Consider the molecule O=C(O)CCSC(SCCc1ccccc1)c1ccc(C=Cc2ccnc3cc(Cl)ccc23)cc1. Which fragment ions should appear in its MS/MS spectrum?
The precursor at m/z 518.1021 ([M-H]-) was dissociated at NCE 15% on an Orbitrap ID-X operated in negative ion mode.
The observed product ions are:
s [>30%]	137.043 [C8H9S-]
m [5-30%]	58.996 [C2H3S-] 135.027 [C8H7S-] 310.045 [C18H13ClNS-] 518.101 [C29H25ClNO2S2-]
w [<5%]	414.109 [C26H21ClNS-] 446.079 [C26H21ClNS2-]
